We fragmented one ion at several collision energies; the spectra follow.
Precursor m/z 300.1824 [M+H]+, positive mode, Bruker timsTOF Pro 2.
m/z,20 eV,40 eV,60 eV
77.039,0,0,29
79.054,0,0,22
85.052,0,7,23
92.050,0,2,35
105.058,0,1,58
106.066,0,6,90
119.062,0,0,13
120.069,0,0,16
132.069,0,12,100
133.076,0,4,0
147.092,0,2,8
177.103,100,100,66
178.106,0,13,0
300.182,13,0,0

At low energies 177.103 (C10H13N2O+) dominates the spectrum; 132.069 (C8H8N2+) does so at high energies.
Major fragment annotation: 177.103 C10H13N2O+, 132.069 C8H8N2+, 120.069 C7H8N2+, 119.062 C7H7N2+, 105.058 C7H7N+, 92.050 C6H6N+, 77.039 C6H5+
Top-ranked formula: C16H21N5O
Putative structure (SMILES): Cc1cc(NCc2ccc(N3CCOCC3)nc2)nc(C)n1
